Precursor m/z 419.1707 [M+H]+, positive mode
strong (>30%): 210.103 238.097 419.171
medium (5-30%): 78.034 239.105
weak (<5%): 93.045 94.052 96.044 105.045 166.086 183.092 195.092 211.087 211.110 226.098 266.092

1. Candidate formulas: C15H32ClN2O7P (-0.3 ppm), C19H27FO9 (-1.2 ppm), C18H31ClN4OS2 (+1.5 ppm), C23H22N4O4 (-1.6 ppm); 79 CHNOPSFCl formulas within 5 ppm
2. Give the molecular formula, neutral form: C23H22N4O4
3. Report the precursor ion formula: C23H23N4O4+
4. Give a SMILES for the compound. COc1ccc(OC)c(NC(=O)Cn2c(=O)n(-c3ccc(C)cc3)c3ncccc32)c1
5. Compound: N-(2,5-DIMETHOXYPHENYL)-2-[3-(4-METHYLPHENYL)-2-OXO-1H,2H,3H-IMIDAZO[4,5-B]PYRIDIN-1-YL]ACETAMIDE
6. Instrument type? Orbitrap ID-X
7. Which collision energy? NCE 20/45/60 merged
